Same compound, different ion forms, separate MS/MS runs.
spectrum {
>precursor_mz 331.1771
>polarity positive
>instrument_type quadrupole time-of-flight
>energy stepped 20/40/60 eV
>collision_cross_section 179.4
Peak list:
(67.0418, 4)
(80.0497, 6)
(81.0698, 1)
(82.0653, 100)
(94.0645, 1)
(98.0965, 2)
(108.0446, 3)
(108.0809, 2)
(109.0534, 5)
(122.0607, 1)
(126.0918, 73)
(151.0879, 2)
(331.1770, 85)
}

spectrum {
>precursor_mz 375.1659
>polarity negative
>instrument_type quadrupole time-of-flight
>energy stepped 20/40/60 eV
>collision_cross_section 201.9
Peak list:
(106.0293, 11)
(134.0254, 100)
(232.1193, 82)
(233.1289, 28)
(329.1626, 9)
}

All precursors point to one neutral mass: 330.1698 from 331.1771 as [M+H]+; 330.1677 from 375.1659 as [M+HCOO]-.
Which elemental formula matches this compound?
C17H22N4O3
Determine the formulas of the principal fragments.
from the [M+H]+ precursor, 126.0918 C7H12NO+; 82.0653 C5H8N+; 80.0497 C5H6N+; 67.0418 C4H5N+
Translate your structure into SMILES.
Cc1noc(COc2ccc(NC(=O)CCC3CCNC3)cc2)n1
